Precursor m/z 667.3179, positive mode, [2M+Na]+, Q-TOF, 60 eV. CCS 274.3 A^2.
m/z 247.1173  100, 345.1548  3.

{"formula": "C15H22N4O4"}
